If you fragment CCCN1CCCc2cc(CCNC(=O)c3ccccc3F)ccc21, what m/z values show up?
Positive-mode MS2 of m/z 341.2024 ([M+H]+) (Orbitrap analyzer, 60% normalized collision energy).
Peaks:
```text
159.1040 : 100
146.0961 : 35
202.1589 : 27
160.1118 : 18
132.0804 : 15
158.0962 : 12
174.1276 : 11
173.1188 : 8
```
